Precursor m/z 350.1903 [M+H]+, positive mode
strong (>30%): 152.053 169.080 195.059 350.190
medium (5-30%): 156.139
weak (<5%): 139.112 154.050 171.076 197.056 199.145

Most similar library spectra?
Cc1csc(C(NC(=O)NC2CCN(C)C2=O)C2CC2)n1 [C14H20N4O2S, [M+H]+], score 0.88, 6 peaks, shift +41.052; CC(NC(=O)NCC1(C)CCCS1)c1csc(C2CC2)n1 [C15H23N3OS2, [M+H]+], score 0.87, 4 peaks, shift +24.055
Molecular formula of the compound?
C18H27N3O2S
Precursor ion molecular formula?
C18H28N3O2S+
Unsaturation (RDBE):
7
Resolved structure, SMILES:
CC(NC(=O)NC1C2CCCOC2C1(C)C)c1csc(C2CC2)n1
Can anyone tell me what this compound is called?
1-[1-(2-cyclopropyl-1,3-thiazol-4-yl)ethyl]-3-{8,8-dimethyl-2-oxabicyclo[4.2.0]octan-7-yl}urea
Instrument:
Bruker timsTOF Pro 2
Which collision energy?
20 eV
CCS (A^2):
187.6
